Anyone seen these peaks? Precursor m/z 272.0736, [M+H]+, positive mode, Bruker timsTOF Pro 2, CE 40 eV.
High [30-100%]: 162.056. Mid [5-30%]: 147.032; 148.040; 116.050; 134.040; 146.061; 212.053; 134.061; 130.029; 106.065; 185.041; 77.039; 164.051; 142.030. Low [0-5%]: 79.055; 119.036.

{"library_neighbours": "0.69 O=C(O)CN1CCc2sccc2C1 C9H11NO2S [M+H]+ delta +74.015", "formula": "C12H11F2NO4", "precursor_ion": "C12H12F2NO4+", "fragments": "212.053 C10H8F2NO2+", "smiles": "COC(=O)c1cc2c(OC(F)F)c(OC)ccc2[nH]1"}
